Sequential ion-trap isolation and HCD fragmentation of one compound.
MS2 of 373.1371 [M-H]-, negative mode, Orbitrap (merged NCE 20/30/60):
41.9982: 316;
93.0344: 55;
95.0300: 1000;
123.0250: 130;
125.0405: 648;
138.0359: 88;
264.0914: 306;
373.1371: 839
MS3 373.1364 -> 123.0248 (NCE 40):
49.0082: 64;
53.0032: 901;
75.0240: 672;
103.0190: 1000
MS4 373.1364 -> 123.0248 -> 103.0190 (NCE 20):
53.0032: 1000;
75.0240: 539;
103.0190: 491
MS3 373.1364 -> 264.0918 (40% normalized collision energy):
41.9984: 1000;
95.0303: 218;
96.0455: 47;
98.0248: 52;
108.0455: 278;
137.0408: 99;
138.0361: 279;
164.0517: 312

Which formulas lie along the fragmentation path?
C20H19F2N2O3- -(C13H15FN2O2)-> C7H4FO- -(FH)-> C7H3O-
C20H19F2N2O3- -(C7H6F)-> C13H13FN2O3-
FORMULA	C20H20F2N2O3
SMILES	O=C(NOCc1ccc(F)cc1)C1CCCN(C(=O)c2ccc(F)cc2)C1
